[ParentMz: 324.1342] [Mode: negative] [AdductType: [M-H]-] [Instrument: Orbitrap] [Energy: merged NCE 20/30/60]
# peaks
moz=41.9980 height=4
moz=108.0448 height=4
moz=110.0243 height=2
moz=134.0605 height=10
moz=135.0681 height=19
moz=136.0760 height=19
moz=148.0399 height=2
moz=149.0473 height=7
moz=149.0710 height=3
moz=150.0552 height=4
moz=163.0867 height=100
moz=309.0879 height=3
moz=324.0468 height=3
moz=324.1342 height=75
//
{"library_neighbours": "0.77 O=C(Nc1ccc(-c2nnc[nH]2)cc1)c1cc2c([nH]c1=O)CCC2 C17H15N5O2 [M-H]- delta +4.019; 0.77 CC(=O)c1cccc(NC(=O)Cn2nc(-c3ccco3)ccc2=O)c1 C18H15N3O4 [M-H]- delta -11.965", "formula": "C18H19N3O3", "precursor_ion": "C18H18N3O3-", "smiles": "c12cc(=O)n(CC(=O)Nc3ccc(C(C)=O)cc3)nc1CCCC2"}
